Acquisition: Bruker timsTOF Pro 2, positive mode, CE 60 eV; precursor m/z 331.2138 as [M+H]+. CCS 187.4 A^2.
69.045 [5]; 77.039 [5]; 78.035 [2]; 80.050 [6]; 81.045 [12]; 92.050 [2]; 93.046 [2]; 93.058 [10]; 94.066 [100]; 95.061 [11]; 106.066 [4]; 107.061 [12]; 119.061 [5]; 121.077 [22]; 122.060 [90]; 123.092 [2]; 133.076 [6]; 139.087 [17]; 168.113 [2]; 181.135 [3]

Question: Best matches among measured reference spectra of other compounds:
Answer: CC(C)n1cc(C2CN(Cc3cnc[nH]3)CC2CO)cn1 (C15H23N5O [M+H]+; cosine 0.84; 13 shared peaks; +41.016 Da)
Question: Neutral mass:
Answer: 330.2056
Question: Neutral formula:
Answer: C18H26N4O2
Question: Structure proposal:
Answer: Cc1ccc(O)c(CN2CC(CO)C(c3cnn(C(C)C)c3)C2)n1
